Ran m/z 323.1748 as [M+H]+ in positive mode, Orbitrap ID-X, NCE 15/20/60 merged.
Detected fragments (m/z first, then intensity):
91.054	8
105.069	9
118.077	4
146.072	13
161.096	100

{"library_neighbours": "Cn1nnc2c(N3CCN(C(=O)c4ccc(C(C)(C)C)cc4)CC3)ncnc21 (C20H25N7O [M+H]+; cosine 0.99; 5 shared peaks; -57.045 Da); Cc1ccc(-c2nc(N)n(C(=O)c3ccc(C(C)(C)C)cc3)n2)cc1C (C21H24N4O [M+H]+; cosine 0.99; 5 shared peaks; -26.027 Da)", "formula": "C20H22N2O2", "smiles": "Cc1c(C)c(C)n(C(=O)c2ccc(C(C)(C)C)cc2)c(=O)c1C#N"}
